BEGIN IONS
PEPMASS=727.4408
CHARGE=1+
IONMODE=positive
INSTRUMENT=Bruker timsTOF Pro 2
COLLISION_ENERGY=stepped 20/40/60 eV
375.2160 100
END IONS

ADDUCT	[2M+Na]+
FORMULA	C21H28N4O
FRAGMENTS	375.2160 C21H28N4NaO+
